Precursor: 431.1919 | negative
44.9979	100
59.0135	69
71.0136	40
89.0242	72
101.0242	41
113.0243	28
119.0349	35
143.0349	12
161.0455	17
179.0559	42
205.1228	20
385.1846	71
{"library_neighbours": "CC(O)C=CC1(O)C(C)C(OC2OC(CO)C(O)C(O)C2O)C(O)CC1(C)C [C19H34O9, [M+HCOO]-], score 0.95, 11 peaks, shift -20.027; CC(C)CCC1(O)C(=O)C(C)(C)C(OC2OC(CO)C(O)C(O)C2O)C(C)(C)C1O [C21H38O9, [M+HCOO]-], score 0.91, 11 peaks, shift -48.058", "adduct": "[M+HCOO]-", "neutral_mass": "386.1941", "formula": "C19H30O8", "fragments": "385.1846 C19H29O8-; 179.0559 C6H11O6-; 119.0349 C4H7O4-; 101.0242 C4H5O3-; 89.0242 C3H5O3-; 71.0136 C3H3O2-; 59.0135 C2H3O2-; 44.9979 CHO2-", "neutral_losses": "CH2O2 (formic acid from the adduct) to 385.1846", "diagnostic_ions": "113.0243 = hexuronic-acid or hexose ring fragment, 59.0135 = acetate or sugar cross-ring ion", "class": "Fatty Acyls / Fatty acyl glycosides", "np_class": "Terpenoids > Apocarotenoids", "smiles": "CC1=CC(=O)CC(C)(C)C1C=CC(CO)OC1OC(CO)C(O)C(O)C1O", "reported_from": "Opuntia ficus-indica", "instrument": "Orbitrap ID-X", "collision_energy": "stepped or merged NCE 20/30/60"}
